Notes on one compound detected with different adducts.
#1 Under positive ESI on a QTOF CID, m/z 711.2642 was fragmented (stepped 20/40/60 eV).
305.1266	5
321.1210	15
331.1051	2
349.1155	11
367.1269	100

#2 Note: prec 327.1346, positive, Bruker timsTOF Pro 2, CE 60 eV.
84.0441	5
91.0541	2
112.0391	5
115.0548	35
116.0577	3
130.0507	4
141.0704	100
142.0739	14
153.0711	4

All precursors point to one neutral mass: 344.1375 from 711.2642 as [2M+Na]+; 344.1379 from 327.1346 as [M+H-H2O]+.
1. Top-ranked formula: C18H20N2O5
2. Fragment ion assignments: from the [2M+Na]+ precursor, 367.1269 C18H20N2NaO5+, 349.1155 C18H18N2NaO4+, 321.1210 C17H18N2NaO3+, 305.1266 C17H18N2NaO2+
3. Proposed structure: C(C)(O)(CNC(=O)CNC(=O)Cc1cccc2ccccc12)C(=O)O
4. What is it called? 2-hydroxy-2-methyl-3-{2-[2-(naphthalen-1-yl)acetamido]acetamido}propanoic acid
